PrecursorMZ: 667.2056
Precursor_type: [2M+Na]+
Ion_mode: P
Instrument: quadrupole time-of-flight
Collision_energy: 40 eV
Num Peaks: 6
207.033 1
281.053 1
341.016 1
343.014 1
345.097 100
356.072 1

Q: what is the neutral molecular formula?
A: C12H17F3N4OS
Q: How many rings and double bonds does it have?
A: 5
Q: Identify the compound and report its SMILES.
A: FC(F)(F)Cn1cc(NC(=O)NCC2(C)CCCS2)cn1
